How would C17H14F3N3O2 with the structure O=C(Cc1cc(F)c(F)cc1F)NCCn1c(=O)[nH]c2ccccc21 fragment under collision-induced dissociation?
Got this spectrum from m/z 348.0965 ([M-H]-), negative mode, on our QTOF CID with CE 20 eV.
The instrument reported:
INTENSE (above 30% of base peak): 348.0966 [C17H13F3N3O2-]; 176.0830 [C9H10N3O-]
MODERATE (5-30%): 328.0902 [C17H12F2N3O2-]; 171.0065 [C8H2F3O-]
FAINT (below 5%): 202.0622 [C10H8N3O2-]; 168.0269 [C8H4F2NO-]; 145.0276 [C7H4F3-]; 133.0410 [C7H5N2O-]
CCS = 177.6
